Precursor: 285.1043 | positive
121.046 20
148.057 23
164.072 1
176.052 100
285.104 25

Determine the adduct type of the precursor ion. [M+H]+. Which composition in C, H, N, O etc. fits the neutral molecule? C16H13FN2O2. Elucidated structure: O=c1c(C)cccn1Cc1coc(-c2ccc(F)cc2)n1. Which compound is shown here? 1-{[2-(4-fluorophenyl)-1,3-oxazol-4-yl]methyl}-3-methyl-1,2-dihydropyridin-2-one. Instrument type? Bruker timsTOF Pro 2. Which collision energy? 20 eV. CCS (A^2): 161.9.
